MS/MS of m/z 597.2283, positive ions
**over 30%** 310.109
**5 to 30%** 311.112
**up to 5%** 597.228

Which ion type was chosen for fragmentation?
[2M+Na]+
How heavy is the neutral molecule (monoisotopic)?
287.1191
From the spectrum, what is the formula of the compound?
C13H21NO4S
Instrument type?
Bruker timsTOF Pro 2
Energy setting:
20 eV
Collision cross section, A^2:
289.4
